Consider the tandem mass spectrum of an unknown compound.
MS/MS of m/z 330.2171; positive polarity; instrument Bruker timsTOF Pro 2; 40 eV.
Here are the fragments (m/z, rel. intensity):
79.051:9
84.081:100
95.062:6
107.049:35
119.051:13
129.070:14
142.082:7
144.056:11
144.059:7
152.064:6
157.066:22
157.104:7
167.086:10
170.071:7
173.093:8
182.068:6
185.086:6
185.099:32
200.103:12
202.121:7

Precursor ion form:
[M+H]+
Anyone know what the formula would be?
C19H27N3O2
Structural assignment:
C1CC2(CCN1C(=O)C(C)NC1CC1)CC(N)c1ccccc1O2
